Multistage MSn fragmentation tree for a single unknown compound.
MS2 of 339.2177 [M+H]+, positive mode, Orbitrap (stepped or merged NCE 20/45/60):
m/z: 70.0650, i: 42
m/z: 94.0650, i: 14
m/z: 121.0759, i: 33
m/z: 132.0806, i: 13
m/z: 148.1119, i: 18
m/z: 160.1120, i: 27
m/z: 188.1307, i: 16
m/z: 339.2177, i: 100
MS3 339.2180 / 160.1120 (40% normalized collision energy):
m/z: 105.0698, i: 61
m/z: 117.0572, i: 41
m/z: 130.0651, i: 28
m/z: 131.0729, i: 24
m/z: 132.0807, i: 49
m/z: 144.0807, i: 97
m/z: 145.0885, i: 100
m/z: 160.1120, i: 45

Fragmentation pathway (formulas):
C20H27N4O+, minus C9H13N3O gives C11H14N+
Elemental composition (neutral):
C20H26N4O
Assigned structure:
Cc1cccc(N2CCN(C(=O)C3CCc4cncn4C3)CC2)c1C
